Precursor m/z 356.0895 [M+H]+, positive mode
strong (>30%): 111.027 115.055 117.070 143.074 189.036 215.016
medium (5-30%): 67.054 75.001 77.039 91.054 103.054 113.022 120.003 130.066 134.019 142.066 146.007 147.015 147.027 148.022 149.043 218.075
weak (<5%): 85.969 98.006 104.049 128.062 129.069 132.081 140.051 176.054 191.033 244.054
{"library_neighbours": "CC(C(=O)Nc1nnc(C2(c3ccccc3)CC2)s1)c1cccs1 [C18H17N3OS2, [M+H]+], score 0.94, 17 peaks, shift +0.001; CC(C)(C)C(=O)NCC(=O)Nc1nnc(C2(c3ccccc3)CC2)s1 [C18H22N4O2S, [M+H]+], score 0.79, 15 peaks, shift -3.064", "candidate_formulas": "C18H17N3OS2 (+2.6 ppm), C9H20F3N3O4S2 (-7.1 ppm), C11H18FN3O7S (-7.7 ppm), C10H22Cl2F2N3O2P (+7.7 ppm); 115 CHNOPSFCl formulas within 10 ppm", "formula": "C18H17N3OS2", "rdbe": "12", "smiles": "CC(C(=O)Nc1nnc(C2(c3ccccc3)CC2)s1)c1ccsc1", "instrument": "Bruker timsTOF Pro 2", "collision_energy": "60 eV", "ccs": "186.0"}
